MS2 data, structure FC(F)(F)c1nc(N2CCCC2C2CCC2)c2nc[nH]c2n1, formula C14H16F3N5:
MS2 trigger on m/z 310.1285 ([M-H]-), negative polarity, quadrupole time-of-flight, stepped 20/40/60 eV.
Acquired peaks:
117.0207   0.12
132.0320   0.09
186.0166   0.04
187.0245   0.02
201.0276   0.17
202.0351   0.12
212.0194   0.04
213.0396   0.03
214.0367   0.08
226.0345   0.04
252.0510   0.03
254.0658   0.03
266.0668   0.03
282.0973   0.48
310.1291   1.00
CCS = 167.8
